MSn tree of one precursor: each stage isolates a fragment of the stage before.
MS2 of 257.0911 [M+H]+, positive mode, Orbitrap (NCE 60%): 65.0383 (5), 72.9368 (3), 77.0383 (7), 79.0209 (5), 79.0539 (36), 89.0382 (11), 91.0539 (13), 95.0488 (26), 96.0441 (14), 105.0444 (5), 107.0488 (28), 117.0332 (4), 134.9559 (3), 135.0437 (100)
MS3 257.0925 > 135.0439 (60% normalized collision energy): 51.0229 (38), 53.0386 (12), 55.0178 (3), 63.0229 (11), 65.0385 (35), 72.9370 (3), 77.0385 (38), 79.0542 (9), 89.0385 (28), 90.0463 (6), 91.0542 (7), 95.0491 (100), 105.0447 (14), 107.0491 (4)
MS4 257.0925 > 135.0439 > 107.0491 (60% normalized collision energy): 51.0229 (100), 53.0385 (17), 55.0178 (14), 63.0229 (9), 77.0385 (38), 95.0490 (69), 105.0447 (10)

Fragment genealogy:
C14H13N2O3+ -(C6H6N2O)-> C8H7O2+ -(CO)-> C7H7O+
{"formula": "C14H12N2O3", "smiles": "O=C(O)c1cccc(CNC(=O)c2ccccn2)c1"}
